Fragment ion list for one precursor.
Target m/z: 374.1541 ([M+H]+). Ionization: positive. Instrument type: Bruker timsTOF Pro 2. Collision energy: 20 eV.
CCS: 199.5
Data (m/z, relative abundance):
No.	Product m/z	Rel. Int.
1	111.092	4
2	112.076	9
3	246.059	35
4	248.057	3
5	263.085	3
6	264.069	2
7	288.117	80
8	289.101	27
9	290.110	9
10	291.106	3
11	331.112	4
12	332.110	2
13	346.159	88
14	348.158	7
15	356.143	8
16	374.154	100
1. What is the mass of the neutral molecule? 373.1460
2. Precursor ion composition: C19H24N3O3S+
3. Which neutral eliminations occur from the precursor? CO (carbon monoxide) to 346.159
4. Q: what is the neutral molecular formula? C19H23N3O3S
5. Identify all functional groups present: amide, lactam, benzene ring, piperazine, thiazole
6. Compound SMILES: CC(C)Oc1ccc(-c2nc(C(=O)N3CCNC(=O)C3(C)C)cs2)cc1
